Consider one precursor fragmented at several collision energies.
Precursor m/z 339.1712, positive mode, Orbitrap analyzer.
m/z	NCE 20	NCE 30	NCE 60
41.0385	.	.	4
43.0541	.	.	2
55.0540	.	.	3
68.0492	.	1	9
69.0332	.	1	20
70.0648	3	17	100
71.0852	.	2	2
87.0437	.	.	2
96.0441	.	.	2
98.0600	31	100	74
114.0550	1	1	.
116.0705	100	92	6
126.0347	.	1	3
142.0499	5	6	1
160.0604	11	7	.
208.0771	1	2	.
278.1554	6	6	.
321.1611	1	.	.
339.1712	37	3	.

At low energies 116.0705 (C5H10NO2+) dominates the spectrum; 70.0648 (C4H8N+) does so at high energies.
Adduct: [M+H]+
Fragments: 116.0705 C5H10NO2+; 98.0600 C5H8NO+; 70.0648 C4H8N+; 69.0332 C4H5O+
Formula: C17H23FN2O4
Smiles: c1c(NC(=O)N2CCC(C(=O)O)C2)ccc(OCCC(C)C)c1F
